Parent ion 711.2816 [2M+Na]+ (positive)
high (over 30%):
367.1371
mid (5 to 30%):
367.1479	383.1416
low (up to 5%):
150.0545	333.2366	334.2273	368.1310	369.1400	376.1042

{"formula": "C15H19F3N4O2", "smiles": "Cc1nc(N2CCN(C(=O)C3CCCO3)CC2)cc(C(F)(F)F)n1", "instrument": "Bruker timsTOF Pro 2", "collision_energy": "40 eV", "ccs": "260.7"}
